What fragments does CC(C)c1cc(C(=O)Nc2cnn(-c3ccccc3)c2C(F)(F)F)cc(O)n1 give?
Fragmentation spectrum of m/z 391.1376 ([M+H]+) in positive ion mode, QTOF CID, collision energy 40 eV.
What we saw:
# TALL
371.132, 331.119, 164.071, 136.076
# MEDIUM
391.137, 356.108, 355.100, 351.126, 308.118, 305.120, 303.123, 156.083, 146.061, 119.050, 93.071, 91.055
Collision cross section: 197.7
